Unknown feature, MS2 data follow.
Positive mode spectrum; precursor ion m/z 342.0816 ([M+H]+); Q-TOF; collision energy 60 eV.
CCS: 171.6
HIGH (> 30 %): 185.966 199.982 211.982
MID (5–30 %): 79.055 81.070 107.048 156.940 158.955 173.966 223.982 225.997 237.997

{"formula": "C14H20BrN3O2", "rdbe": "6", "name": "propan-2-yl 2-[1-(5-bromopyrimidin-2-yl)piperidin-3-yl]acetate", "smiles": "CC(C)OC(=O)CC1CCCN(c2ncc(Br)cn2)C1"}
